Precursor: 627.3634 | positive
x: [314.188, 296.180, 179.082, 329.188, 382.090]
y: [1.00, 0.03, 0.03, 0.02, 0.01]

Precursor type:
[2M+H]+
What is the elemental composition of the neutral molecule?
C18H23N3O2
What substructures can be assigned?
amide, benzene ring
Which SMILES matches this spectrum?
CCc1cc(NC(=O)c2c(CC)c(CC)n[nH]c2=O)ccc1C
Instrument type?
Bruker timsTOF Pro 2
Collision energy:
20 eV
Collision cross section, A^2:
246.0
